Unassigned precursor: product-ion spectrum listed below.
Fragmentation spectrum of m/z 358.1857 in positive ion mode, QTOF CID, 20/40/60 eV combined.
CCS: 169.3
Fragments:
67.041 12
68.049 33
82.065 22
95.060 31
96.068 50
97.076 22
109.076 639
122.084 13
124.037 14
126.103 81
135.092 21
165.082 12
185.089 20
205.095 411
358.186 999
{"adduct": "[M+H]+", "formula": "C16H22F3N5O", "groups": "amide, imidazole, pyrazole, trifluoromethyl", "smiles": "Cc1nn(CC(F)(F)F)c(C)c1C(C)C(=O)NCCc1cncn1C"}
